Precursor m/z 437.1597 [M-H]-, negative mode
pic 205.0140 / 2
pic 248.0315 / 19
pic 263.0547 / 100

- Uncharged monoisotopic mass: 438.1679
- What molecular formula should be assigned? C25H26O7
- Based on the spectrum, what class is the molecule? Fatty Acyls / Fatty acid esters
- State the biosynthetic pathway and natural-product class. Shikimates and Phenylpropanoids / Lignans / Neolignans
- What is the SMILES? COC(=O)C1(Cc2ccc(O)c(CC=C(C)C)c2)OC(=O)C(OC)=C1c1ccc(O)cc1
- Which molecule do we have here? 2-O-methylbutyrolactone I
- Most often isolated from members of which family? Trichocomaceae
- Instrument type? Orbitrap ID-X
- Energy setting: 20% (normalized)
